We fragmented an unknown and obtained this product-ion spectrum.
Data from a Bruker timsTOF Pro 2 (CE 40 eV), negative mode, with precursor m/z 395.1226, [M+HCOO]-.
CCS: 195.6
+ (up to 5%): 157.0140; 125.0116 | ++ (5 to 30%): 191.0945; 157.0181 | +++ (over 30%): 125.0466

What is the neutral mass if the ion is [M+HCOO]-? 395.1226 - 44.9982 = 350.1244 Da.
Of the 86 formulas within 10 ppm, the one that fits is C15H19ClN6O2 (-4.0 ppm, RDBE 9).
Fragment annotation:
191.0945 C9H11N4O-, loss of C7H9ClN2O3
157.0181 C6H6ClN2O-, loss of C10H14N4O3
125.0466 C4H5N4O-, loss of C12H15ClN2O3
Substructure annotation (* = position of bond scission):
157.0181 *N(*)C(=O)c1cc(Cl)cn1C
125.0466 *n1cnc(C(N)=O)c1N
Verdict: 5-amino-1-[1-(4-chloro-1-methyl-1H-pyrrole-2-carbonyl)piperidin-4-yl]-1H-imidazole-4-carboxamide, formula C15H19ClN6O2, SMILES Cn1cc(Cl)cc1C(=O)N1CCC(n2cnc(C(N)=O)c2N)CC1.
